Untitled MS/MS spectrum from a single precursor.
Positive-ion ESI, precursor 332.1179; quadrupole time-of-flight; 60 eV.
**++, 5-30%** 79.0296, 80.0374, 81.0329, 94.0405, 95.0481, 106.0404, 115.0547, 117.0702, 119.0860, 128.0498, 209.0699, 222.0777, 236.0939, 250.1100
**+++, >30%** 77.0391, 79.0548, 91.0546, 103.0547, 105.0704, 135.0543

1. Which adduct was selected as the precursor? [M+H]+
2. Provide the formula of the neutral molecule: C15H17N5O2S
3. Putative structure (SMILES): CCc1ccc(S(=O)(=O)Nc2nc3cnccn3n2)cc1CC
